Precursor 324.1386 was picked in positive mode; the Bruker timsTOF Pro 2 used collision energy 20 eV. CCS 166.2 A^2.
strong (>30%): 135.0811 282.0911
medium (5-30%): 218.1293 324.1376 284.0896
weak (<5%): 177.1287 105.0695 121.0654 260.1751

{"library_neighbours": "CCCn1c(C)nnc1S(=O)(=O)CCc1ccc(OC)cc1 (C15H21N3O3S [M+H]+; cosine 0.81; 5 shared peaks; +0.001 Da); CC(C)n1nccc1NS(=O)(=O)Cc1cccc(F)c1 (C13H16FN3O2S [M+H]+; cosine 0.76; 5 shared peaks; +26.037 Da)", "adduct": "[M+H]+", "candidate_formulas": "C15H18F5NO (+1.4 ppm), C15H21N3O3S (+3.0 ppm), C14H24Cl2FN3 (-5.6 ppm), C12H19F2N3O5 (+6.3 ppm), C12H22F5NOS (-9.0 ppm); 42 CHNOPSFCl formulas within 10 ppm", "formula": "C15H21N3O3S", "fragments": "282.0911 C12H16N3O3S+; 135.0811 C9H11O+", "smiles": "COc1ccc(CCS(=O)(=O)c2nnc(C)n2C(C)C)cc1"}
